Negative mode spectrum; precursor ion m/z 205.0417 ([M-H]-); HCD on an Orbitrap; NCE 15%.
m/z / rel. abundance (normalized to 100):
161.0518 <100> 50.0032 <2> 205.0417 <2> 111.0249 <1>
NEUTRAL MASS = 206.0492
PRECURSOR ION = C10H6FN2O2-
FRAGMENTS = 161.0518 C9H6FN2-
NEUTRAL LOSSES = CO2 (carbon dioxide) to 161.0518
FORMULA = C10H7FN2O2
RDBE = 8
GROUPS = carboxylic acid, benzene ring, imidazole, aryl fluoride
SMILES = O=C(O)c1cc(F)ccc1-n1ccnc1
